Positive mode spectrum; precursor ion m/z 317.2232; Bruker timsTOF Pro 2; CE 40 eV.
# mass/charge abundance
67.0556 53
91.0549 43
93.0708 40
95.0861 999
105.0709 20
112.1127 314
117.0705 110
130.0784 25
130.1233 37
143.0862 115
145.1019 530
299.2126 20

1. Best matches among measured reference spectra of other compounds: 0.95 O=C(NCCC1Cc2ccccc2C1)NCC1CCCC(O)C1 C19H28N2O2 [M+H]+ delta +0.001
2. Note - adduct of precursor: [M+H]+
3. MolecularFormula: C19H28N2O2
4. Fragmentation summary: 145.1019 C11H13+, 143.0862 C11H11+, 117.0705 C9H9+, 112.1127 C7H14N+, 95.0861 C7H11+, 93.0708 C7H9+, 91.0549 C7H7+, 67.0556 C5H7+
5. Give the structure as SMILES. CC1(CNC(=O)NCC2CCCC(O)C2)Cc2ccccc2C1
